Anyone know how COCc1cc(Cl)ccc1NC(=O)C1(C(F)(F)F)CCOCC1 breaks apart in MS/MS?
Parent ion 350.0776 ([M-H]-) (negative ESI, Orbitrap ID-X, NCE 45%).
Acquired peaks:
+++, above 30% of base peak | 196.0164
++, 5-30% | 164.9981; 166.0059
+, below 5% | 113.0404; 135.9954; 163.9903
